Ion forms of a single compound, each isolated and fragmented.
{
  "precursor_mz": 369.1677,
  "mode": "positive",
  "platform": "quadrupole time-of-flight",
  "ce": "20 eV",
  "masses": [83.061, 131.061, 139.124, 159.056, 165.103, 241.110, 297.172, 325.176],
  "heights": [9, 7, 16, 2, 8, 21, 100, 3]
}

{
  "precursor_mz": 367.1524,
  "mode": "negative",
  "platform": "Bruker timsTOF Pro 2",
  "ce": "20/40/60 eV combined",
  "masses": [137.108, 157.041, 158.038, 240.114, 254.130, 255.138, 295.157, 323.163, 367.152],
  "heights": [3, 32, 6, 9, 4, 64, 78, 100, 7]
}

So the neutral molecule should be 368.1604 from 369.1677 as [M+H]+; 368.1597 from 367.1524 as [M-H]-.
formula	C18H20N6O3
fragments	from the [M+H]+ precursor, 325.176 C17H21N6O+, 165.103 C9H13N2O+, 139.124 C8H15N2+, 131.061 C8H7N2+, 83.061 C4H7N2+
smiles	Cn1nc(C(C)(C)C)cc1C(=O)Nc1cccc(-n2cc(C(=O)O)nn2)c1
